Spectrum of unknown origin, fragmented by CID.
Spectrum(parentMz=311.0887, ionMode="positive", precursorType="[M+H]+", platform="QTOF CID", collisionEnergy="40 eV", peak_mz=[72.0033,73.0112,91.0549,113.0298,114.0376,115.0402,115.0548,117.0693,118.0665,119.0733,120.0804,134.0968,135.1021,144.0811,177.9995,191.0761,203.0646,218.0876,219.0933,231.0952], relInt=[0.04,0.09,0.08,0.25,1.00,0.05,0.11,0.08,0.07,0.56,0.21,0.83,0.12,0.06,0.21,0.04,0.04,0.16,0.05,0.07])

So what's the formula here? C14H18N2O2S2
Output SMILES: s1c(C)nc(C)c1S(=O)(=O)Nc1c(C)cccc1CC
